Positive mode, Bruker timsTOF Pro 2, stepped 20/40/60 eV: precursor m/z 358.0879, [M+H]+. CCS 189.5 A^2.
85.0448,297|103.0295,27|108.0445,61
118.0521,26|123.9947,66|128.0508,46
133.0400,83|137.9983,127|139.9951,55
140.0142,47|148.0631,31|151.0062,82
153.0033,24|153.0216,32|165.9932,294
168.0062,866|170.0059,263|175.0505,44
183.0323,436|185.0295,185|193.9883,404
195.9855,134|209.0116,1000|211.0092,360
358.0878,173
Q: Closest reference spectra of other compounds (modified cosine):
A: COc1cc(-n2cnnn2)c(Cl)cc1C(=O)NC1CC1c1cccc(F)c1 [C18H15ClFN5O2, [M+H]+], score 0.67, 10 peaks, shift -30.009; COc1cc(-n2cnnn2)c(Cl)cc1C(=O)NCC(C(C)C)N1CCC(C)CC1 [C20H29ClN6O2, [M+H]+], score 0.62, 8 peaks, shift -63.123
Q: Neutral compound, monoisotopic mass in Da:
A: 357.0804
Q: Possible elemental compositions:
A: C14H14ClF2N5O2 (+0.6 ppm), C20H14F3NS (+2.0 ppm), C25H11NO2 (+4.6 ppm), C11H14F3N3O7 (+6.3 ppm), C14H19ClF3NO2S (+8.2 ppm); 108 CHNOPSFCl formulas within 10 ppm
Q: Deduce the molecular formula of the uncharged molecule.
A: C14H14ClF2N5O2
Q: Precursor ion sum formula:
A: C14H15ClF2N5O2+
Q: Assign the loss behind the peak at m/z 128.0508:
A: C8H8ClFN4O
Q: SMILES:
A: COc1cc(-n2cnnn2)c(Cl)cc1C(=O)NC1CCCC1(F)F
